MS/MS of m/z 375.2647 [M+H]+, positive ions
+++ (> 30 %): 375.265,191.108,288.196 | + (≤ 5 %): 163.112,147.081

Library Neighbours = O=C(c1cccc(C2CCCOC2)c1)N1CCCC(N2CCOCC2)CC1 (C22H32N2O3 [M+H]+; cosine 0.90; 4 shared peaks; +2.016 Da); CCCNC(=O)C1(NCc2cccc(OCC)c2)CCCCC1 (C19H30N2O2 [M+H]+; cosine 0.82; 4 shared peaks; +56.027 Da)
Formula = C22H34N2O3
Fragments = 288.196 C18H26NO2+, 191.108 C12H15O2+
Smiles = C1COCCN1CC1CCN(Cc2cc3c(cc2OCC)CC(C)O3)CC1
Instrument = Bruker timsTOF Pro 2
Collision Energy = 20 eV
Ccs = 201.2
